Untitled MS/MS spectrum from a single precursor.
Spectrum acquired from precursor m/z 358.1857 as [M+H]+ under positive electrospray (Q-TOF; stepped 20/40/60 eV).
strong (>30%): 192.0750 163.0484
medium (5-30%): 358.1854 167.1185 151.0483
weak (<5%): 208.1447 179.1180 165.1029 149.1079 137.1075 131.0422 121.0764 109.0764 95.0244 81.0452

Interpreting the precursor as [M+H]+ gives M = 358.1857 - 1.0073, i.e. 357.1784 Da.
45 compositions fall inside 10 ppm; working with C16H22F3N5O (+2.2 ppm; RDBE 7).
Fragments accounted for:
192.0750 C7H9F3N3+, loss of C9H14N2O
167.1185 C9H15N2O+, loss of C7H8F3N3
165.1029 C9H13N2O+, loss of C7H10F3N3
163.0484 C6H6F3N2+, loss of C10H17N3O
151.0483 C5H6F3N2+, loss of C11H17N3O
Product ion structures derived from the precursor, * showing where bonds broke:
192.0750 *CNCc1nccn1CC(F)(F)F
167.1185 *C1CCOC1c1ccnn1CC
165.1029 *C1CCOC1c1ccnn1CC
163.0484 *Cc1nccn1CC(F)(F)F
Annotation: CCn1nccc1C1OCCC1CNCc1nccn1CC(F)(F)F, C16H22F3N5O
